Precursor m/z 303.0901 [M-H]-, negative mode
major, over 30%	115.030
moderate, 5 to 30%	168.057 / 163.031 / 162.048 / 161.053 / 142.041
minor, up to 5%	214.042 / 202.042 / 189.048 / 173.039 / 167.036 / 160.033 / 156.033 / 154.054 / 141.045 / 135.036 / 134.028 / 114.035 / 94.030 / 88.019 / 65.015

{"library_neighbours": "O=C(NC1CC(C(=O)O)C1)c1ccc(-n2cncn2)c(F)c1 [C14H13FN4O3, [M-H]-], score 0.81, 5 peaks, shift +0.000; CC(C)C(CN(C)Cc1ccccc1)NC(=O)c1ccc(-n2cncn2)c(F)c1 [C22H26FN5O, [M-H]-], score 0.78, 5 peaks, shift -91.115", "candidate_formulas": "C14H13FN4O3 (+0.7 ppm), C15H17N2O3P (-1.0 ppm), C13H20O6S (-2.2 ppm), C12H13ClN8 (+7.3 ppm), C10H9FN10O (+9.5 ppm); 53 CHNOPSFCl formulas within 10 ppm", "formula": "C14H13FN4O3", "fragments": "162.048 C8H5FN3-; 160.033 C8H3FN3-; 142.041 C8H4N3-", "rdbe": "10", "smiles": "O=C(O)CN(C(=O)c1ccc(-n2cncn2)c(F)c1)C1CC1", "instrument": "Bruker timsTOF Pro 2", "collision_energy": "60 eV", "ccs": "171.7"}
